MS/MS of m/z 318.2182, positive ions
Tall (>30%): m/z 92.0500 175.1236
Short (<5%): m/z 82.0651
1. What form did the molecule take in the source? [M+H]+
2. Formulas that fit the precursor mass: C11H27N9S (-0.3 ppm), C18H27N3O2 (+1.9 ppm), C15H31N3O2S (-8.7 ppm), C16H26F3N3 (+9.6 ppm); 12 CHNOPSFCl formulas within 10 ppm
3. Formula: C18H27N3O2
4. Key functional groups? amide, tertiary amine, pyridine, piperidine, morpholine
5. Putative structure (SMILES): CC1CN(C(=O)C2CCCCN2Cc2cccnc2)CC(C)O1
6. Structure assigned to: 2,6-dimethyl-4-{1-[(pyridin-3-yl)methyl]piperidine-2-carbonyl}morpholine
7. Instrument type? Bruker timsTOF Pro 2
8. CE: 40 eV
9. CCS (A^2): 179.5
